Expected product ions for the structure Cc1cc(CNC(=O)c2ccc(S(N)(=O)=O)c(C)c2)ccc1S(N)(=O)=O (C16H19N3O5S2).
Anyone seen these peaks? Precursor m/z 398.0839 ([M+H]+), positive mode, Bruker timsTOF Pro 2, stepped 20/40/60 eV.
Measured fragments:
strong (>30%): 120.081 [C8H10N+] 121.067 198.023 [C8H8NO3S+] 317.096 [C16H17N2O3S+] 333.090 398.083 [C16H20N3O5S2+]
medium (5-30%): 77.039 [C6H5+] 89.039 [C7H5+] 91.054 [C7H7+] 134.060 [C8H8NO+] 135.045 149.006 [C8H5OS+] 165.001 [C8H5O2S+] 166.009 167.016 [C8H7O2S+] 184.043 [C8H10NO2S+] 197.038 300.068 301.076 381.057 [C16H17N2O5S2+]
Collision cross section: 204.1
